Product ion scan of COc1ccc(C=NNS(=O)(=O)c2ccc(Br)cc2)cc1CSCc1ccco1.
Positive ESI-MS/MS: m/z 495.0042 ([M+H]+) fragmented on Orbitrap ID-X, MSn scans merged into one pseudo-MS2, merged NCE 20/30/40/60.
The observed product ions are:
# +++ (>30%)
81.033,161.071
# ++ (5-30%)
53.038,65.039,77.039,92.049,95.049,104.049,119.060,131.060,147.055,162.079,380.991
# + (<5%)
103.054,133.076,148.076
